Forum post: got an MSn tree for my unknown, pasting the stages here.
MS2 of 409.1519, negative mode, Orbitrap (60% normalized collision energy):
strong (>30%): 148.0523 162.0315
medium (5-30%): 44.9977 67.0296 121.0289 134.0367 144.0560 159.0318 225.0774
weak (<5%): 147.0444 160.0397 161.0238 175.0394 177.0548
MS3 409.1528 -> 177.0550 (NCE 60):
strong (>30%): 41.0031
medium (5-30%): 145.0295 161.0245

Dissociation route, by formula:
C21H21N4O5- -(C11H12N4O2)-> C10H9O3-
Which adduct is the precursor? [M+HCOO]-. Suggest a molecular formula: C20H20N4O3. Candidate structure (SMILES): O(C)c1ccc2c(c1)CC(C(=O)NCc1ccnc(-n3ccnc3)c1)CO2.
